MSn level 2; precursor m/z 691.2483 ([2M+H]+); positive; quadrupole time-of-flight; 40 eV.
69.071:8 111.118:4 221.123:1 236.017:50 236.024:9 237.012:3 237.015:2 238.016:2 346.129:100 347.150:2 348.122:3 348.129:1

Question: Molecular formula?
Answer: C16H21F2NO3S
Question: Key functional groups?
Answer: amide, sulfone, benzene ring, aryl fluoride, long alkyl chain
Question: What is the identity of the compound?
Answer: N-cyclooctyl-2,6-difluoro-3-methanesulfonylbenzamide
Question: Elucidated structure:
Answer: O=S(C)(=O)c1ccc(F)c(C(=O)NC2CCCCCCC2)c1F
